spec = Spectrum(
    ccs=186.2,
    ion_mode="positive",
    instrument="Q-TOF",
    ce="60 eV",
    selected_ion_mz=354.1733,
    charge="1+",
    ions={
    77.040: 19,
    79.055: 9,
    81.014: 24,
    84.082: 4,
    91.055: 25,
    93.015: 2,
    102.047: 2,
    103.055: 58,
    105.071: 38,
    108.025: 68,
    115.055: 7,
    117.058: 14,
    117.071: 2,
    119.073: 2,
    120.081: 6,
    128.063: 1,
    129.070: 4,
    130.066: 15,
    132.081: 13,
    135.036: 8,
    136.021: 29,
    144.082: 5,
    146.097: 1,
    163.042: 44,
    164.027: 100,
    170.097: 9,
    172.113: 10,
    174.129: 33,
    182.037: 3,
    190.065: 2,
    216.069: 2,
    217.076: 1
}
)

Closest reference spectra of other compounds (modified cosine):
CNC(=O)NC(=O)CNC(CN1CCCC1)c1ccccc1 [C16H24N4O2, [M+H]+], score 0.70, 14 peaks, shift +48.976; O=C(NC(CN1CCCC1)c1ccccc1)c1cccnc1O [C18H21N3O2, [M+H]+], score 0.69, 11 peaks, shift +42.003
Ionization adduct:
[M+H]+
Which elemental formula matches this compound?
C19H20FN5O
Major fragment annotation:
164.027 C7H3FN3O+; 163.042 C7H4FN4+; 132.081 C9H10N+; 129.070 C10H9+; 120.081 C8H10N+
What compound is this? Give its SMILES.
O=C(NC(CN1CCCC1)c1ccccc1)c1cc(F)cc2[nH]nnc12
